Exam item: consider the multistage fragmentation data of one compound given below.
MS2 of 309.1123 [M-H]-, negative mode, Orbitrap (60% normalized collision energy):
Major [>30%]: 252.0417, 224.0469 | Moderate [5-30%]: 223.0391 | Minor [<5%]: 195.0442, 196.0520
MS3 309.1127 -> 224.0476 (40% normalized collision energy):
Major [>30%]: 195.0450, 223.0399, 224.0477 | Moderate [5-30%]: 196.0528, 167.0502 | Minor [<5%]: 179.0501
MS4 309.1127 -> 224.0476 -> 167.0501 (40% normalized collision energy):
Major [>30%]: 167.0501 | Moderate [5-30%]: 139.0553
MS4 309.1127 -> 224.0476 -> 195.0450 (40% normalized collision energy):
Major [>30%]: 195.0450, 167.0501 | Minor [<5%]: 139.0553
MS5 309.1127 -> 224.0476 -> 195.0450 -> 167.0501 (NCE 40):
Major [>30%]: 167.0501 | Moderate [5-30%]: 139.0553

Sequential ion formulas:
C19H17O4- -(C5H9O)-> C14H8O3- -(CHO)-> C13H7O2- -(CO)-> C12H7O-
Q: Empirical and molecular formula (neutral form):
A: C19H18O4
Q: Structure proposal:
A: CCCCOc1ccc(-c2cc3ccc(O)cc3oc2=O)cc1
